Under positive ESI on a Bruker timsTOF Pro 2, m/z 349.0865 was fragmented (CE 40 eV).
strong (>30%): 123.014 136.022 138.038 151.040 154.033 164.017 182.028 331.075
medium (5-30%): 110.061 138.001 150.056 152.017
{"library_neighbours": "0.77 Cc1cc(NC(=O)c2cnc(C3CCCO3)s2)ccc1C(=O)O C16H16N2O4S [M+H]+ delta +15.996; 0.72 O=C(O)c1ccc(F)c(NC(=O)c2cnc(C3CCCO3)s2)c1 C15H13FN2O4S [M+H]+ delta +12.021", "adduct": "[M+H]+", "formula": "C16H16N2O5S", "groups": "carboxylic acid; amide; methoxy; benzene ring; thiazole", "smiles": "COc1cc(NC(=O)c2cnc(C3CCCO3)s2)ccc1C(=O)O"}
